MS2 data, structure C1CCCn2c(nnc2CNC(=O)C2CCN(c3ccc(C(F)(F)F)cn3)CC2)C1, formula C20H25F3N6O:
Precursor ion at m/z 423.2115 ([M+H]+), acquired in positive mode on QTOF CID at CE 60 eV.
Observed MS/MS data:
abundant: 138.1031 150.1030 175.0481 201.0640 266.1106 | less abundant: 96.0562 96.0816 146.0216 167.1294 208.0810 209.0885 229.0952
Ion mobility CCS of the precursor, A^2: 192.4
